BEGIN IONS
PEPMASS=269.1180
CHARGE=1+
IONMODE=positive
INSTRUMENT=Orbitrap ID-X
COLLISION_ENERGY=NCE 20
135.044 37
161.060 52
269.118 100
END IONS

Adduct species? [M+H]+. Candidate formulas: C9H18ClFN4O2 (+1.8 ppm), C8H18FN4O3P (+2.5 ppm), C17H16O3 (+2.9 ppm); 11 CHNOPSFCl formulas within 5 ppm. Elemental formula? C17H16O3. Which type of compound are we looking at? Chalcones and dihydrochalcones. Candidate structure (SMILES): COc1ccc(C=CC(=O)c2ccc(OC)cc2)cc1. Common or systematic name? 4,4'-Dimethoxychalcone.
